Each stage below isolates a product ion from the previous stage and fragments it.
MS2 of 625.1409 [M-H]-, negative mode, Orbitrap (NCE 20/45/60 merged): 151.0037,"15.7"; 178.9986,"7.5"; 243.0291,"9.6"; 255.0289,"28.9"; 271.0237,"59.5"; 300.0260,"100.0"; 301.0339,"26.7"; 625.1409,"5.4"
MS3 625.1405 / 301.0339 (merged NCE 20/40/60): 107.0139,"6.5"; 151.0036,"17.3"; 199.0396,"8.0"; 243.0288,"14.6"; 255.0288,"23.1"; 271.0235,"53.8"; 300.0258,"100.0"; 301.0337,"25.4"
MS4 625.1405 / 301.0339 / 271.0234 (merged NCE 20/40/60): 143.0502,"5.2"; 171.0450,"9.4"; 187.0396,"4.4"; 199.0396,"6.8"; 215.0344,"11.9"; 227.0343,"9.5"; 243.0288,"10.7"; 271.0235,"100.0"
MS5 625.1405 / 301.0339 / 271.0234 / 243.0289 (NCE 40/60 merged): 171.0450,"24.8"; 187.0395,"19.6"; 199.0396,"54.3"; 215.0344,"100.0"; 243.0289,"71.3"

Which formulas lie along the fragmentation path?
C27H29O17-, minus C12H20O10 gives C15H9O7-, minus CH2O gives C14H7O6-, minus CO gives C13H7O5-
FORMULA: C27H30O17
NP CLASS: Shikimates and Phenylpropanoids / Flavonoids / Flavonols
SMILES: O=c1c(OC2OC(CO)C(OC3OC(CO)C(O)C(O)C3O)C(O)C2O)c(-c2ccc(O)c(O)c2)oc2cc(O)cc(O)c12
